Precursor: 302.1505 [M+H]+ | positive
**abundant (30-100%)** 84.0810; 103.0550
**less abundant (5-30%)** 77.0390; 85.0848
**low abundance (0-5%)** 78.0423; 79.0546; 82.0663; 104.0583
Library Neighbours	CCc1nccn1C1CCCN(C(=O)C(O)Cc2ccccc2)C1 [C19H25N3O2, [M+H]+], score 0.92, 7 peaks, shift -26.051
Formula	C16H19N3O3
Diagnostic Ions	84.0810 = tetrahydropyridinium (piperidine type); 77.0390 = phenyl
Rdbe	9
Smiles	O=C(C(O)Cc1ccccc1)N1CCCCC1c1ncon1
Name	(2S)-2-hydroxy-1-[2-(1,2,4-oxadiazol-3-yl)piperidin-1-yl]-3-phenylpropan-1-one
Instrument	Bruker timsTOF Pro 2
Collision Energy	60 eV
Ccs	167.0
